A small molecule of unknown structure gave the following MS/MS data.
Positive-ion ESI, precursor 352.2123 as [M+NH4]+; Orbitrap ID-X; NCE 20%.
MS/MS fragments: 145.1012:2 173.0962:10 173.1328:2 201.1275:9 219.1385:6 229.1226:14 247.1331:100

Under [M+NH4]+, neutral M equals 352.2123 - 18.0338 = 334.1785 Da.
The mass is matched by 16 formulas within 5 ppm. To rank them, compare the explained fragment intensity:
C19H26O5 +1.3 ppm, 91%
C13H27N4O4P +4.4 ppm, 90%
C9H24F2N6O5 +2.5 ppm, 84%
C12H26N6O3S -0.7 ppm, 83%
C14H27ClN4O3 +3.9 ppm, 80%
Rather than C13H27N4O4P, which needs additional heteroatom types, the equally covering C19H26O5 is selected (+1.3 ppm, RDBE 7).
Identify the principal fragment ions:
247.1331 C15H19O3+, loss of C4H11NO2
229.1226 C15H17O2+, loss of C4H13NO3
219.1385 C14H19O2+, loss of C5H11NO3
201.1275 C14H17O+, loss of C5H13NO4
173.0962 C12H13O+, loss of C7H17NO4
Putative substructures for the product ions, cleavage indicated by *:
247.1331 *C1C2C(CC(C)C3C=CC(=O)C13C)OC(=O)C2C
Biosynthesis-based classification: Terpenoids / Sesquiterpenoids
The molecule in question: Arnicolide C (C19H26O5), SMILES CC(C)C(=O)OC1C2C(CC(C)C3C=CC(=O)C31C)OC(=O)C2C.
